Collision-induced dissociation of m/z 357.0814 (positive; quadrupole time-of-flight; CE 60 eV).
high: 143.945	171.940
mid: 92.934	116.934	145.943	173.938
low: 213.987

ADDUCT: [M+H]+
FORMULA: C15H21BrN2O3
SMILES: CC(CN(C(=O)c1cc(Br)cn1C(C)C)C1CC1)C(=O)O
